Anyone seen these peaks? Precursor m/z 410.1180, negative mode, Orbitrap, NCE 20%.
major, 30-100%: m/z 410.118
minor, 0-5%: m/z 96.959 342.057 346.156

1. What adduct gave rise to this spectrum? [M-H]-
2. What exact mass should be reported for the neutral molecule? 411.1253
3. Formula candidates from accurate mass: C21H21N3O4S (0.0 ppm), C16H19ClF5N5 (+0.9 ppm), C15H26ClF4NO3S (-1.3 ppm), C18H22FN3O5S (-2.8 ppm), C12H22ClN7O7 (-4.0 ppm); 89 CHNOPSFCl formulas within 5 ppm
4. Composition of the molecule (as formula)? C21H21N3O4S
5. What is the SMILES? O=C(Cc1ccc(NS(=O)(=O)c2cccc3cccnc23)cc1)N1CCOCC1
